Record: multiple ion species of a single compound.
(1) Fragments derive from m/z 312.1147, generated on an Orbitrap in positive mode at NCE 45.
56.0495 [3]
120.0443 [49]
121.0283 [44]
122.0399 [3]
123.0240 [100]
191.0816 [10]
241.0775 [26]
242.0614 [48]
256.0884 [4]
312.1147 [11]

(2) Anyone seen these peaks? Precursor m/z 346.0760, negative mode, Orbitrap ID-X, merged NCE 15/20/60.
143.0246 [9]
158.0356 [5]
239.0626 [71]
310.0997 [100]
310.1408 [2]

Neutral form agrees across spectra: 311.1074 from 312.1147 as [M+H]+; 311.1066 from 346.0760 as [M+Cl]-.
- What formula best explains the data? C17H14FN3O2
- Major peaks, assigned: from the [M+H]+ precursor, 256.0884 C14H11FN3O+; 123.0240 C7H4FO+; 120.0443 C7H6NO+
- Identify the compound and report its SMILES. CCc1nnc(-c2ccc(NC(=O)c3ccc(F)cc3)cc2)o1
